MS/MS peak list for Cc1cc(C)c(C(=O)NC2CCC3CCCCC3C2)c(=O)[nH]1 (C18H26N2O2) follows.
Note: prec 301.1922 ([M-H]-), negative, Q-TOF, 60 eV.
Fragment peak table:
strong (>30%): 122.060
medium (5-30%): 80.051 81.034 79.055
weak (<5%): 148.039
Collision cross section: 260.4
